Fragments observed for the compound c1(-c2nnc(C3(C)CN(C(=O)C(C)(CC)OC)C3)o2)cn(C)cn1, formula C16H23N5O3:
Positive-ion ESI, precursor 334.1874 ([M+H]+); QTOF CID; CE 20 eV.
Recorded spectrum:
|Product m/z|I(rel) %|Annotation|
|-----|-----|-----|
|83.050|2|C5H7O+|
|87.081|12|C5H11O+|
|191.093|98|C9H11N4O+|
|218.105|2|C10H12N5O+|
|220.120|39|C10H14N5O+|
|246.099|15|C11H12N5O2+|
|274.167|10|C14H20N5O+|
|302.161|100|C15H20N5O2+|
|334.188|18|C16H24N5O3+|
